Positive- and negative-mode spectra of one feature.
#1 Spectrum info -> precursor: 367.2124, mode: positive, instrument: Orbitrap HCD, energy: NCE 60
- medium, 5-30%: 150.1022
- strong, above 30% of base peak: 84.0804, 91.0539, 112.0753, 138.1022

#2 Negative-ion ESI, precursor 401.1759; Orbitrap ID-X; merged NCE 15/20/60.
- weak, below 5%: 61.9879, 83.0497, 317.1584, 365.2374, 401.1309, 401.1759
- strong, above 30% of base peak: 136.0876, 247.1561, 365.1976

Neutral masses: 366.2051 from 367.2124 as [M+H]+; 366.2065 from 401.1759 as [M+Cl]-.
Q: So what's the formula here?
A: C21H26N4O2
Q: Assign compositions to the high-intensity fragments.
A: from the [M+Cl]- precursor, 365.1976 C21H25N4O2-, 247.1561 C13H19N4O-, 136.0876 C7H10N3-, 83.0497 C5H7O-
Q: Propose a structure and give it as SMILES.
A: C1CCN(C(=O)Cc2ccccc2)CC1C(=O)Nc1c2c(nn1C)CCC2
